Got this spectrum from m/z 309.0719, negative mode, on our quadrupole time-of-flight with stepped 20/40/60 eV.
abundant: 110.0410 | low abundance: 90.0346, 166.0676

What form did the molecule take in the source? [M-H]-. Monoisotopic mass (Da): 310.0787. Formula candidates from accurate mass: C14H15FN2O3S (+1.4 ppm), C12H20FO4PS (-3.9 ppm), C11H13F3N2O5 (+4.9 ppm), C16H16ClFO3 (+6.4 ppm); 64 CHNOPSFCl formulas within 10 ppm. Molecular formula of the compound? C14H15FN2O3S. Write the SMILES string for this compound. CC(C(=O)Nc1ccccc1F)S(=O)Cc1cc(C)on1.
